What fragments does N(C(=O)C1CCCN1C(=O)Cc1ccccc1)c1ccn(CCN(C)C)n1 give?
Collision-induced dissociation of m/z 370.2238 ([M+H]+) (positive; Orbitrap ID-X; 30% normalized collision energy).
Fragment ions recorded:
**up to 5%** 155.129 [C7H15N4+]	252.182 [C12H22N5O+]	370.223 [C20H28N5O2+]
**5 to 30%** 216.102 [C13H14NO2+]
**over 30%** 70.065 [C4H8N+]	72.080 [C4H10N+]	188.107 [C12H14NO+]
